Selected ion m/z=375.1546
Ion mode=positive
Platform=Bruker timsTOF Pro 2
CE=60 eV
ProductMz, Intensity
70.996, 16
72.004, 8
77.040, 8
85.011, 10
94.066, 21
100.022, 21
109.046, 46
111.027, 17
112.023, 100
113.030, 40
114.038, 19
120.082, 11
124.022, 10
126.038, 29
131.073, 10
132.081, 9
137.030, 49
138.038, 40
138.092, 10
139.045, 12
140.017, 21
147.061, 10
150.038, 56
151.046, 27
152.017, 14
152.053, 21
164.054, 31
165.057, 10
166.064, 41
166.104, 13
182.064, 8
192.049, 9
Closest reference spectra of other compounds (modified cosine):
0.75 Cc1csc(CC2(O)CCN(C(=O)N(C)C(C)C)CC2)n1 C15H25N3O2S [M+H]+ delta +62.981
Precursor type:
[M+H]+
Write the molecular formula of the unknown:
C20H23FN2O2S
Fragment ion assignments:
152.053 C8H10NS+, 151.046 C8H9NS+, 138.038 C7H8NS+, 109.046 C7H6F+, 100.022 C4H6NS+
What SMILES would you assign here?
Cc1nc(C2CCCOC2)sc1C(=O)NC1(Cc2ccc(F)cc2)CC1
